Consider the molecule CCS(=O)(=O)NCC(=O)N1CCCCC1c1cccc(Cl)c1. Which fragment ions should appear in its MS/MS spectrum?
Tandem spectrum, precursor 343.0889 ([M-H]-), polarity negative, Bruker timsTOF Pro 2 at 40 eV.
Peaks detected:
mz,intensity,formula
93.0006,100,C2H5O2S-
93.9948,7,
108.0114,2,C2H6NO2S-
110.9981,4,
123.0331,6,
159.0575,4,
251.0966,5,C13H16ClN2O-
